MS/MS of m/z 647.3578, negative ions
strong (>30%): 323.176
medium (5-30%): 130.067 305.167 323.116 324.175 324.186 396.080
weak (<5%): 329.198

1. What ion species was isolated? [2M-H]-
2. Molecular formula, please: C20H24N2O2
3. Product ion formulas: 323.176 C20H23N2O2-; 305.167 C20H21N2O-; 130.067 C9H8N-
4. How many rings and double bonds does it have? 10
5. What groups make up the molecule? alcohol; urea; benzene ring
6. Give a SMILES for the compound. Cc1cc(C)cc(CCNC(=O)NC2c3ccccc3CC2O)c1
7. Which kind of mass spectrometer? Bruker timsTOF Pro 2
8. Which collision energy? 20 eV
